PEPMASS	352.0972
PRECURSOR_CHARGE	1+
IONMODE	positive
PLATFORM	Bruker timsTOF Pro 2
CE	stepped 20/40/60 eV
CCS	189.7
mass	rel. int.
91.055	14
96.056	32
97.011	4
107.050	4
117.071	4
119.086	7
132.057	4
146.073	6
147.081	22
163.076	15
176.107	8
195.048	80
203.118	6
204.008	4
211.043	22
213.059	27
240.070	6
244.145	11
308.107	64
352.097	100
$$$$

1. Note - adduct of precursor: [M+H]+
2. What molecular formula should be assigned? C15H17N3O5S
3. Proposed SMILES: O=S(=O)(Nc1cnn(C)c1C(=O)O)c1ccc2c(c1)CC(C)(C)O2
4. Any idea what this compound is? 4-(2,2-dimethyl-2,3-dihydro-1-benzofuran-5-sulfonamido)-1-methyl-1H-pyrazole-5-carboxylic acid
